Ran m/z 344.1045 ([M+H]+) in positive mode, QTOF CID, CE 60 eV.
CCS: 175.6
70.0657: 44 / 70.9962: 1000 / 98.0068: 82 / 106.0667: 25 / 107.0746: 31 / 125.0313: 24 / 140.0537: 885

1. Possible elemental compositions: C15H16F3N3OS (+1.8 ppm), C16H17F3NO2P (+6.8 ppm), C10H17N9OS2 (-7.4 ppm); 79 CHNOPSFCl formulas within 10 ppm
2. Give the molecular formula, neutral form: C15H16F3N3OS
3. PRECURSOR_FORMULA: C15H17F3N3OS+
4. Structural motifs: thiazole; trifluoromethyl
5. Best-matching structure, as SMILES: CC(C)c1nc(Cn2nc(C3CC3)cc(C(F)(F)F)c2=O)cs1
